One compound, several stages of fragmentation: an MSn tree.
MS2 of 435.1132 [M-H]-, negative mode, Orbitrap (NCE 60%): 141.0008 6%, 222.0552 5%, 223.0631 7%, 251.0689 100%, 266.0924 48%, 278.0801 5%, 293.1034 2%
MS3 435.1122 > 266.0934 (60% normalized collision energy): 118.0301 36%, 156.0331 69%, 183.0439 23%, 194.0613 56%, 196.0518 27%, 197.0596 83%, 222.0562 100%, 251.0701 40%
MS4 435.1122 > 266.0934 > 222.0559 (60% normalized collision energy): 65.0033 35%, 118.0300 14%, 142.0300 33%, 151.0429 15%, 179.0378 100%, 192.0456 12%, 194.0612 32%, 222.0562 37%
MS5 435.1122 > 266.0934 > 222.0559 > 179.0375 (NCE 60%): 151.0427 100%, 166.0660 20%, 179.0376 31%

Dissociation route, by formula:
C22H19N4O4S- -(C7H7NO2S)-> C15H12N3O2- -(CH4N2)-> C14H8NO2- -(C2H3O)-> C12H5NO-
Question: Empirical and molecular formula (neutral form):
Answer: C22H20N4O4S
Question: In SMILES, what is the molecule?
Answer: COc1ccc(-c2cc3nc4c(c(=O)n3[nH]2)CN(S(=O)(=O)c2ccccc2)CC4)cc1
